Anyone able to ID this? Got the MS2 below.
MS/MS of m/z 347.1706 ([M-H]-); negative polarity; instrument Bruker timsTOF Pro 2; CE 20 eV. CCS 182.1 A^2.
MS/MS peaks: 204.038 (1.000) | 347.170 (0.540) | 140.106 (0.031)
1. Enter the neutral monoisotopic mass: 348.1773
2. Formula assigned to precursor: C15H22F3N4O2-
3. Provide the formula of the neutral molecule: C15H23F3N4O2
4. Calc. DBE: 5
5. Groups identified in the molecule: alcohol; urea; pyrazole; trifluoromethyl
6. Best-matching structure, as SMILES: CN(CC1CCCCC1O)C(=O)NCc1cn(C)nc1C(F)(F)F
